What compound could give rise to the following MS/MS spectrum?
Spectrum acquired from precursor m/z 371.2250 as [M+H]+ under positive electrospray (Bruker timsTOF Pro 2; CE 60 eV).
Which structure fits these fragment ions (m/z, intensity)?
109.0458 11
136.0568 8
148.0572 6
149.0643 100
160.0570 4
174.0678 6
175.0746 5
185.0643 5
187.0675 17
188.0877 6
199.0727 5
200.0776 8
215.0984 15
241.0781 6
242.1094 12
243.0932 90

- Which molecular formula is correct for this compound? C21H27FN4O
- Substructures: amide, tertiary amine, benzene ring, piperazine, pyrazole, aryl fluoride
- Exam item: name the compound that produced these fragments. 4-ethyl-1-[1-(2-fluoro-5-methylphenyl)-1H,4H,5H,6H-cyclopenta[c]pyrazole-3-carbonyl]-2-methylpiperazine
- Suggested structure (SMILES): c1(-n2nc(C(=O)N3CCN(CC)CC3C)c3c2CCC3)cc(C)ccc1F
